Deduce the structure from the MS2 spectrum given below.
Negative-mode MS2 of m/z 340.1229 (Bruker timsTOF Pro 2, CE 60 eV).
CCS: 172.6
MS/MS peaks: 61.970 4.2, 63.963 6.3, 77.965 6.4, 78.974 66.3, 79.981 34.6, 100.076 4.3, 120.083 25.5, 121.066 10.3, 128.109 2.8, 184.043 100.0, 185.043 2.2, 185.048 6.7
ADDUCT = [M-H]-
FORMULA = C16H23NO5S
SMILES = O=C(O)c1c(C)ccc(S(=O)(=O)NCCCC2(O)CCC2)c1C
